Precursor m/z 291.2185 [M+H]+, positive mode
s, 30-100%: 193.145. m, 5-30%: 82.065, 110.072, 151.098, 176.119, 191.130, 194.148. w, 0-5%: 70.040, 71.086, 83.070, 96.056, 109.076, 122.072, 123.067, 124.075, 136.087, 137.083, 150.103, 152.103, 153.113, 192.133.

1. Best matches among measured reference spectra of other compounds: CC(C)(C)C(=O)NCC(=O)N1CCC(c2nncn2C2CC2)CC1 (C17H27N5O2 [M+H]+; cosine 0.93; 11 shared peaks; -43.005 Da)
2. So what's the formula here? C16H26N4O
3. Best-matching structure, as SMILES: CC(C)(C)CC(=O)N1CCC(c2nncn2C2CC2)CC1
4. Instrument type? Bruker timsTOF Pro 2
5. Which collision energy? 40 eV
6. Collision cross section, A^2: 171.2
